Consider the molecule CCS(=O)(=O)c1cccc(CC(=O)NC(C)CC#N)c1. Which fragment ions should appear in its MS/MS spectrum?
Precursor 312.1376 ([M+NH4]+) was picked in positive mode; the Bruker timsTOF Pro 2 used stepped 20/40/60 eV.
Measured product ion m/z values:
Strong (> 30 %): [295.112 [C14H19N2O3S+] / 183.048 [C9H11O2S+] / 85.076 [C4H9N2+]]
Medium (5–30 %): [228.069 [C10H14NO3S+] / 211.042 [C10H11O3S+] / 118.042 / 90.047 [C7H6+] / 155.016 [C7H7O2S+]]
